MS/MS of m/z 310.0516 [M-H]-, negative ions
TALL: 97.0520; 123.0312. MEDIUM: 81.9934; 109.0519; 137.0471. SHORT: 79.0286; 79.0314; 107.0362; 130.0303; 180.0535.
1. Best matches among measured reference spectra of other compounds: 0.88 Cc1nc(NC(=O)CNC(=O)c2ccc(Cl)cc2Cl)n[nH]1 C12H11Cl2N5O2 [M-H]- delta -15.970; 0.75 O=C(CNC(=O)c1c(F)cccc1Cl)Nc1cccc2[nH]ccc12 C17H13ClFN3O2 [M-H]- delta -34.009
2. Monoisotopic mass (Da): 311.0585
3. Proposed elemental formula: C12H11ClFN5O2
4. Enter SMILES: Cc1nc(NC(=O)CNC(=O)c2c(F)cccc2Cl)n[nH]1
5. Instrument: Bruker timsTOF Pro 2
6. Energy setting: 60 eV
7. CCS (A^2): 172.9
